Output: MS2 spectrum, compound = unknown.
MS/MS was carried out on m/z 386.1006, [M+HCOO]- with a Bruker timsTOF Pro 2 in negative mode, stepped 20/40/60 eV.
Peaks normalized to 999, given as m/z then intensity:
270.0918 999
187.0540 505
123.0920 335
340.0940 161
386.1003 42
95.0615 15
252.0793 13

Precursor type [M+HCOO]-; M(neutral) = 386.1006 - 44.9982 = 341.1024 Da.
76 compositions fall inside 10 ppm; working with C12H18F3N3O3S (+0.9 ppm; RDBE 4).
Interpretation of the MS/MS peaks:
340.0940 C12H17F3N3O3S-, loss of formic acid from the adduct (CH2O2)
270.0918 C11H16N3O3S-, loss of C2H3F3O2
123.0920 C7H11N2-, loss of C6H8F3NO5S
Substructure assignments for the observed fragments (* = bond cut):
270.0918 *C1(O)CCN(S(=O)(=O)c2c(C)nn(CC)c2C)C1
123.0920 *c1c(C)nn(CC)c1C
Correct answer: CCn1nc(C)c(S(=O)(=O)N2CCC(O)(C(F)(F)F)C2)c1C with formula C12H18F3N3O3S
Note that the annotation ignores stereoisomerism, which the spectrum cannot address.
